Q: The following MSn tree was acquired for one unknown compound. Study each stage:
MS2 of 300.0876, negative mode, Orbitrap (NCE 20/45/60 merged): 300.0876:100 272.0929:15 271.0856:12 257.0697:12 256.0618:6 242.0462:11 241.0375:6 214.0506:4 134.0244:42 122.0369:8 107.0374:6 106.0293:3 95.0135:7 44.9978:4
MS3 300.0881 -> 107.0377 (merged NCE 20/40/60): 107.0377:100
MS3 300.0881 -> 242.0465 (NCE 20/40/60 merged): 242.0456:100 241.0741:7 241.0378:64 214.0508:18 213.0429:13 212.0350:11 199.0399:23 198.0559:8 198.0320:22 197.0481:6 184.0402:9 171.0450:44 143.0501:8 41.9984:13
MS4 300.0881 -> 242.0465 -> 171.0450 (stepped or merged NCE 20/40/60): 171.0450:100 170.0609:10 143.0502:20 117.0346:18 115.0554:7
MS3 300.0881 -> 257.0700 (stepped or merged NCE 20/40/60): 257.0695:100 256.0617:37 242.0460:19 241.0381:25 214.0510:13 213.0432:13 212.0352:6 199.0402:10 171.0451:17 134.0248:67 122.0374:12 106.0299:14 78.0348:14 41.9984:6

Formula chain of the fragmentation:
C16H14NO5- -(C10H9O4)-> C6H5NO-
C16H14NO5- -(C3H6O)-> C13H8NO4-
C16H14NO5- -(C2H3O)-> C14H11NO4-
{"adduct": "[M-H]-", "formula": "C16H15NO5", "smiles": "c12cc(NC(=O)c3cc(OC)cc(OC)c3)ccc1OCO2"}
